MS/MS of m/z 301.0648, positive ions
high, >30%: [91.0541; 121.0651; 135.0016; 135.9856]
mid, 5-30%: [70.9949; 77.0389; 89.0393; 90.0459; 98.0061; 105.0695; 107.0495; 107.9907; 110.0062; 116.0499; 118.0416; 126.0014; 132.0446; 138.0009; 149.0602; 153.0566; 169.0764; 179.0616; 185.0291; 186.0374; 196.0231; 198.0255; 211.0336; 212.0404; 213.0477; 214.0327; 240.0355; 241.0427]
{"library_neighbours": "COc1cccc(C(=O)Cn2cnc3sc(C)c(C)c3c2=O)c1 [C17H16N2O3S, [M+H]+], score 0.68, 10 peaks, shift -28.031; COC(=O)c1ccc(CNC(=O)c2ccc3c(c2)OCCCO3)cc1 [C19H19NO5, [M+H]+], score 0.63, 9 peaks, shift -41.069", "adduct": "[M+H]+", "neutral_mass": "300.0569", "candidate_formulas": "C9H18Cl2N4OS (-1.0 ppm), C15H12N2O3S (+2.2 ppm), C12H10F6O2 (-3.3 ppm), C18H8F4 (+4.4 ppm); 62 CHNOPSFCl formulas within 10 ppm", "formula": "C15H12N2O3S", "diagnostic_ions": "91.0541 = benzyl/tropylium, 77.0389 = phenyl", "smiles": "c1cc(Cc2nc3ccsc3c(=O)[nH]2)ccc1C(=O)OC", "instrument": "Bruker timsTOF Pro 2", "collision_energy": "60 eV", "ccs": "170.4"}
